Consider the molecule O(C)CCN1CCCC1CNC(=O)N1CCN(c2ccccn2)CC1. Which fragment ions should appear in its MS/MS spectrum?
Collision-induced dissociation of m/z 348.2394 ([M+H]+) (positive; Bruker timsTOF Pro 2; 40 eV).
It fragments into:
82.065 3 C5H8N+
84.081 3 C5H10N+
97.089 3 C6H11N+
110.097 4 C7H12N+
121.076 9 C7H9N2+
125.072 3 C6H9N2O+
127.087 29 C6H11N2O+
142.123 10 C8H16NO+
153.103 95 C8H13N2O+
164.119 5 C9H14N3+
185.129 100 C9H17N2O2+
190.098 3 C10H12N3O+
Collision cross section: 187.9
